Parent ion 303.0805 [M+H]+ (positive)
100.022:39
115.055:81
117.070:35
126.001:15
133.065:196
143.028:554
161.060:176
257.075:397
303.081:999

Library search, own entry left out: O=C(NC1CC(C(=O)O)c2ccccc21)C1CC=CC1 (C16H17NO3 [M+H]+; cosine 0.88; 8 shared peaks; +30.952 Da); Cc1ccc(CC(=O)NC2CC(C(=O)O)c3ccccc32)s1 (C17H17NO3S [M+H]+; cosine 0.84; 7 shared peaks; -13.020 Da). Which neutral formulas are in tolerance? C15H14N2O3S (+2.4 ppm), C13H16F2N2S2 (+3.1 ppm), C12H12F2N2O5 (+5.9 ppm), C7H13ClF2N6O3 (+8.8 ppm), C12H18N2O3S2 (-8.8 ppm); 58 CHNOPSFCl formulas within 10 ppm. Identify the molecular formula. C15H14N2O3S. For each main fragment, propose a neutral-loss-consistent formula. 257.075 C14H13N2OS+; 161.060 C10H9O2+; 143.028 C5H7N2OS+; 133.065 C9H9O+; 117.070 C9H9+; 115.055 C9H7+; 100.022 C4H6NS+. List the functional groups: carboxylic acid; amide; benzene ring; thiazole. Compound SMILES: Cc1ncsc1C(=O)NC1(C(=O)O)CCc2ccccc21. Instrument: Bruker timsTOF Pro 2. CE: 20 eV. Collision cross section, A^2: 172.9.
